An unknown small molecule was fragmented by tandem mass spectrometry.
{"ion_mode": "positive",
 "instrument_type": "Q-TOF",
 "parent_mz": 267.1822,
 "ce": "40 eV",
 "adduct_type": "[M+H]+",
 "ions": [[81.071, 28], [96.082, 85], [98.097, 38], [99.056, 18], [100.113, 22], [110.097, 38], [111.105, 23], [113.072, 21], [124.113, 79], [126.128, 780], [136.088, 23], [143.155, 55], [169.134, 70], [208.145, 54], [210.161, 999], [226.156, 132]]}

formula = C13H22N4O2
groups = amide, tertiary amine, pyrrolidine
smiles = CCN1CC(NC(=O)Cc2nonc2C)C(C)(C)C1
